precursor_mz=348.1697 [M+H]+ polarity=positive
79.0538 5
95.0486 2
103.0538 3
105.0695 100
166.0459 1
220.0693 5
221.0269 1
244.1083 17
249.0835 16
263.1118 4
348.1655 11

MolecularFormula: C21H21N3O2
Assign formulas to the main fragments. 244.1083 C13H14N3O2+; 105.0695 C8H9+; 79.0538 C6H7+
Translate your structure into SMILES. Cc1ccc(Cn2nc(C(=O)NC(C)c3ccccc3)ccc2=O)cc1
Instrument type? Orbitrap ID-X
CE: merged NCE 15/20/60
